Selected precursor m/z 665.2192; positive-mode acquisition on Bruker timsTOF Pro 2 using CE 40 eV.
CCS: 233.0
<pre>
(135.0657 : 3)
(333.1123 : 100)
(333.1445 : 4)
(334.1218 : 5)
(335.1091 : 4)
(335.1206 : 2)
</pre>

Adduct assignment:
[2M+H]+
Write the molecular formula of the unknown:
C14H16N6O2S
